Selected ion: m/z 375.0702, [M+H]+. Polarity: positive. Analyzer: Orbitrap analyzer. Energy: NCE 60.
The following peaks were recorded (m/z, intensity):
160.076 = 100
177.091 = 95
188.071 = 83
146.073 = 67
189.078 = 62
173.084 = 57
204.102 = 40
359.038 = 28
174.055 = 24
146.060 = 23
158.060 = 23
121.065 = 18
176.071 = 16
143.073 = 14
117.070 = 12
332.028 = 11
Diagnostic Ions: 121.065 = methoxybenzyl
Formula: C18H19BrN2O2
Groups: methoxy; benzene ring; aryl bromide
Smiles: COc1cc2c(cc1OC)C(c1ccc(Br)cc1)=NNC(C)C2
Name: 1-(4-Bromophenyl)-7,8-dimethoxy-4-methyl-4,5-dihydro-3H-benzo[d][1,2]diazepine
